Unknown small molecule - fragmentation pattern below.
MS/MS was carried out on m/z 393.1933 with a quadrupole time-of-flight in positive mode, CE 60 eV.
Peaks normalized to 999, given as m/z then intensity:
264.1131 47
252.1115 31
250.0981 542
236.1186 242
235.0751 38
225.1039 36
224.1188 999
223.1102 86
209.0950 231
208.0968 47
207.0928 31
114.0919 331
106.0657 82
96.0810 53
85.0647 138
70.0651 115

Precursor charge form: [M+H]+. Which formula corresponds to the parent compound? C22H24N4O3. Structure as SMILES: Cn1c(-c2ccc(NC(=O)CN3CCCCC(O)C3=O)cc2)nc2ccccc21.
